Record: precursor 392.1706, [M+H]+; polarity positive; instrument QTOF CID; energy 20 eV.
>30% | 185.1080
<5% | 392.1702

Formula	C19H20F3N5O
Name	N-[(3,5-dimethyl-1-phenyl-1H-pyrazol-4-yl)methyl]-N-methyl-2-[3-(trifluoromethyl)-1H-pyrazol-1-yl]acetamide
Smiles	Cc1nn(-c2ccccc2)c(C)c1CN(C)C(=O)Cn1ccc(C(F)(F)F)n1
